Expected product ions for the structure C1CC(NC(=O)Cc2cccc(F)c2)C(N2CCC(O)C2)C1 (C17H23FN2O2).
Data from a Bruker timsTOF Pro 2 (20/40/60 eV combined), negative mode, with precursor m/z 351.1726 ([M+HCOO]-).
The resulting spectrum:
109.0454  30 = C7H6F-
179.0259  7
195.1148  13
273.1391  2 = C16H18FN2O-
305.1681  100 = C17H22FN2O2-
306.0096  3
